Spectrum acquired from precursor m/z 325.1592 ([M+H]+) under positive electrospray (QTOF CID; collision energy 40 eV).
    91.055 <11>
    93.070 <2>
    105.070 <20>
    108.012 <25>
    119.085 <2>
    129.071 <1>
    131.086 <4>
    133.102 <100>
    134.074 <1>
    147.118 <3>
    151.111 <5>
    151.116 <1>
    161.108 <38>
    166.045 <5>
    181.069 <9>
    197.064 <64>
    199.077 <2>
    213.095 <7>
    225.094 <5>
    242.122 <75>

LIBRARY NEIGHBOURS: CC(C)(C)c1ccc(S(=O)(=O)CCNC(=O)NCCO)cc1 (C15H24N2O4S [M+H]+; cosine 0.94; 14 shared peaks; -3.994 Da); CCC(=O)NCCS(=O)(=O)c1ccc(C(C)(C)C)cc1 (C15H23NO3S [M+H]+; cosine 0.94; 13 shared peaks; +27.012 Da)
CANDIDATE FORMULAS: C13H22F6O2 (-1.5 ppm), C15H29ClO3S (-2.1 ppm), C16H24N2O3S (+3.6 ppm), C11H22F2N6OS (-7.6 ppm); 39 CHNOPSFCl formulas within 10 ppm
FORMULA: C16H24N2O3S
SMILES: C=CCNC(=O)NCCS(=O)(=O)c1ccc(C(C)(C)C)cc1
